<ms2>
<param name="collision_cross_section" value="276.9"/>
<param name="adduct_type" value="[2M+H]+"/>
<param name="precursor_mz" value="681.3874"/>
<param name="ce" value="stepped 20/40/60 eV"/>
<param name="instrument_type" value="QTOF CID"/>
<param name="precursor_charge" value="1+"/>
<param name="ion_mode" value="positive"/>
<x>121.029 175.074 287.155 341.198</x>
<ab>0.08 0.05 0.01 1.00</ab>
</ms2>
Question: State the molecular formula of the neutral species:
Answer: C19H24N4O2
Question: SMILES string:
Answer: CC(C)c1nnc2n1CCN(C(=O)c1ccc(OCC3CC3)cc1)C2
Question: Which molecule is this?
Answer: 7-[4-(cyclopropylmethoxy)benzoyl]-3-(propan-2-yl)-5H,6H,7H,8H-[1,2,4]triazolo[4,3-a]pyrazine
